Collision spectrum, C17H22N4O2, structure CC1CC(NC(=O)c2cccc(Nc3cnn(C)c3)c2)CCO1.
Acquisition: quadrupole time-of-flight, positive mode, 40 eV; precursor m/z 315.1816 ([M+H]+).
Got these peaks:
major, above 30% of base peak: m/z 172.087 [C10H10N3+] 155.061 [C10H7N2+] 200.082 [C11H10N3O+]
moderate, 5-30%: m/z 145.076 [C9H9N2+] 157.064 [C11H9O+] 131.061 [C8H7N2+] 104.050 [C7H6N+] 171.080 [C12H11O+] 118.066 [C8H8N+]
